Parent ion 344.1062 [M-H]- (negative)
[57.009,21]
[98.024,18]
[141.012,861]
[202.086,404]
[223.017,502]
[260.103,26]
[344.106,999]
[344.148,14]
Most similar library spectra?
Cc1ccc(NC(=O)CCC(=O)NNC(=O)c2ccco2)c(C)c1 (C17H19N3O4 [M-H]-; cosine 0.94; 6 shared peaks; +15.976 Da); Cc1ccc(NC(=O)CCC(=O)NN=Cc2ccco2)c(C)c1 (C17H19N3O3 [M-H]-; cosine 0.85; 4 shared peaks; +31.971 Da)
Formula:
C17H19N3O3S
In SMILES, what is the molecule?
c1c(NC(=O)CCC(=O)NNC(=O)c2cccs2)ccc(C)c1C
Instrument:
Orbitrap ID-X
Collision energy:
20% (normalized)
